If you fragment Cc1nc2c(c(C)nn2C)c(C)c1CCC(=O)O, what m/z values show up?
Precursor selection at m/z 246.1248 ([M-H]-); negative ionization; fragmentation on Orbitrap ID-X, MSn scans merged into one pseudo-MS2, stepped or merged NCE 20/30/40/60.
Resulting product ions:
LARGE (over 30%): 202.135,228.114,246.124. MEDIUM (5 to 30%): 41.003,184.088,212.083,213.090.
